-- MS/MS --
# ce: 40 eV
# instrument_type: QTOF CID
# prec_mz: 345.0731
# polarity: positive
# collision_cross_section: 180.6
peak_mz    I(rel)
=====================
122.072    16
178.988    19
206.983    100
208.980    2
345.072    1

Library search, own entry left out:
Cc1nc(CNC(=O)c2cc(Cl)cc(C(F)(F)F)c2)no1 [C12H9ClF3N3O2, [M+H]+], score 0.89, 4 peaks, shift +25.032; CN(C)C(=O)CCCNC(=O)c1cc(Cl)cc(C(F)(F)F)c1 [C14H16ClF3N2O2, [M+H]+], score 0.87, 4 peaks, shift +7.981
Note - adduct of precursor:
[M+H]+
Predicted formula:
C14H12ClF3N4O
Fragment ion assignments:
206.983 C8H3ClF3O+; 178.988 C7H3ClF3+; 122.072 C6H8N3+
For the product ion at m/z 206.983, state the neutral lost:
C6H10N4
Q: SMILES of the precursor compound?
O=C(NCc1nncn1C1CC1)c1cc(Cl)cc(C(F)(F)F)c1
